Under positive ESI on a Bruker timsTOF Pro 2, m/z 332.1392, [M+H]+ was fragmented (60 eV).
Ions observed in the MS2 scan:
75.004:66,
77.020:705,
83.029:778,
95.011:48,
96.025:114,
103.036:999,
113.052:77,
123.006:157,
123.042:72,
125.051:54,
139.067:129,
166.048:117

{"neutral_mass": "331.1308", "fragments": "166.048 C6H7F3NO+, 123.006 C4H2F3O+, 103.036 C5H5F2+, 83.029 C5H4F+, 77.020 C3H3F2+", "formula": "C15H17F4N3O", "smiles": "O=C(N1CCN(c2ccc(F)cn2)CC1)C1(C(F)(F)F)CCC1"}
